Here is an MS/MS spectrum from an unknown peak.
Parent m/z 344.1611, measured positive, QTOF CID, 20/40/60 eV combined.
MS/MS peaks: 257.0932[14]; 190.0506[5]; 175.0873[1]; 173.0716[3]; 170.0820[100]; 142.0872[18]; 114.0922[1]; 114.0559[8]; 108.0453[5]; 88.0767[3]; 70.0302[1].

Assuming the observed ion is [M+H]+, M is 344.1611 - 1.0073 = 343.1538 Da.
Filtering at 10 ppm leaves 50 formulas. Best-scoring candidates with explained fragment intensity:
C11H21N9O2S -0.2 ppm, 100%
C18H21N3O4 +1.8 ppm, 100%
C13H22ClN7O2 +4.3 ppm, 98%
C12H22N7O3P +4.8 ppm, 100%
C11H18FN9O3 +6.3 ppm, 100%
Parsimony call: C18H21N3O4 (+1.8 ppm, RDBE 10) beats C11H21N9O2S, which covers the fragments equally but needs more heteroatom kinds.
Explained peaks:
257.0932 C14H13N2O3+, loss of morpholine (C4H9NO)
170.0820 C8H12NO3+, loss of C10H10N2O
142.0872 C7H12NO2+, loss of C11H10N2O2
114.0559 C5H8NO2+, loss of C13H14N2O2
108.0453 C6H6NO+, loss of C12H16N2O3
Everything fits O=C(CCC(=O)N1CCOCC1)Nc1ccc2oc(C3CC3)nc2c1, a C18H21N3O4 molecule.
